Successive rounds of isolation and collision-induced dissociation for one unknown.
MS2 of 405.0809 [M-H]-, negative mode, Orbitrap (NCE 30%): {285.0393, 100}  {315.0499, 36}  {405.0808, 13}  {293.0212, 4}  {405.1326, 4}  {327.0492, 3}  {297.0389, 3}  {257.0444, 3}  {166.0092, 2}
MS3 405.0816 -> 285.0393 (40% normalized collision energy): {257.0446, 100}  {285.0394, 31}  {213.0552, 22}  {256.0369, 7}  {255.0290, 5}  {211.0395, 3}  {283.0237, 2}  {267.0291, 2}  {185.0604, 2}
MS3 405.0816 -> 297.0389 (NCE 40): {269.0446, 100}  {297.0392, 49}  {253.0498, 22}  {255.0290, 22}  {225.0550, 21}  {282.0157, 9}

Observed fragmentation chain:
C19H17O10- -(C4H8O4)-> C15H9O6-
C19H17O10- -(C3H8O4)-> C16H9O6-
{"formula": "C19H18O10", "class": "1-benzopyrans", "name": "Lancerin", "smiles": "O=c1c2cc(O)ccc2oc2c(C3OC(CO)C(O)C(O)C3O)c(O)cc(O)c12"}
